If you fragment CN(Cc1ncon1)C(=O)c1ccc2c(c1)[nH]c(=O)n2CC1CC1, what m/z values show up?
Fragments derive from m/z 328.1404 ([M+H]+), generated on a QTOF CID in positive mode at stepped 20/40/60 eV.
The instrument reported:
105.0454:16 133.0402:41 146.0484:3 161.0352:81 215.0819:100
